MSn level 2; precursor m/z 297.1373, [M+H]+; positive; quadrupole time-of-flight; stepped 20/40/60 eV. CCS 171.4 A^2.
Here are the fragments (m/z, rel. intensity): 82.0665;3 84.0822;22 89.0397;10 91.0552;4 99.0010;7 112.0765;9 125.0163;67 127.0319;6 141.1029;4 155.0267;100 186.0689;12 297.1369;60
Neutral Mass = 296.1292
Precursor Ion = C15H22ClN2O2+
Fragments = 186.0689 C9H13ClNO+, 155.0267 C8H8ClO+, 125.0163 C7H6Cl+, 89.0397 C7H5+, 84.0822 C5H10N+
Diagnostic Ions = 125.0163 = chlorobenzyl; 91.0552 = benzyl/tropylium
Formula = C15H21ClN2O2
Groups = amide; methoxy; secondary amine; benzene ring; pyrrolidine; aryl chloride
Smiles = COc1ccc(Cl)cc1CN(C)C(=O)C1(C)CCNC1
